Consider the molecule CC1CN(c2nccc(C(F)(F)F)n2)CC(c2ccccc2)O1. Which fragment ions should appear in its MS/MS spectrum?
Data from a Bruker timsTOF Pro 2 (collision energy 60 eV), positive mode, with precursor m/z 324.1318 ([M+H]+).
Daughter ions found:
+++, > 30 %: 128.0626
++, 5–30 %: 91.0550, 115.0549, 127.0548, 144.0374, 147.0176 [C5H2F3N2+], 188.0444 [C7H5F3N3+], 276.0752 [C14H9F3N3+]
